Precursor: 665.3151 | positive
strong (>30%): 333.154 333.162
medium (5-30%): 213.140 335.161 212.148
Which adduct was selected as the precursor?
[2M+H]+
Neutral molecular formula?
C21H20N2O2
Write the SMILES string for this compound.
O=C(c1ccc(O)nc1)N1CCC(c2cccc3ccccc23)CC1
Instrument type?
Bruker timsTOF Pro 2
CE:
40 eV
